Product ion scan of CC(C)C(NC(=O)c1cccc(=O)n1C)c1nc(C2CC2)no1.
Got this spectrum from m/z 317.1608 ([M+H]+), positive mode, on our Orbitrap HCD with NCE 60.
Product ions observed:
108.0440,100
110.0597,18
207.1129,9
136.0391,9
55.0540,6
121.0393,5
175.0865,4
157.0758,4
80.0491,3
